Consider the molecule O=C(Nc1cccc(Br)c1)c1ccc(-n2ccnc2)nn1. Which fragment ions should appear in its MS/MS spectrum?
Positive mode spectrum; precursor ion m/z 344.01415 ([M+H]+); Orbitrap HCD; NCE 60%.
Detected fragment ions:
data = [(42.03363, 4), (52.01791, 18, "C3H2N+"), (68.03655, 4, "C3H4N2+"), (69.04437, 73, "C3H5N2+"), (79.02871, 100, "C4H3N2+"), (91.04134, 2, "C6H5N+"), (97.03934, 3), (120.05538, 4), (169.96002, 13, "C6H5BrN+"), (182.95550, 2), (197.95523, 3, "C7H5BrNO+"), (344.01511, 4, "C14H11BrN5O+")]
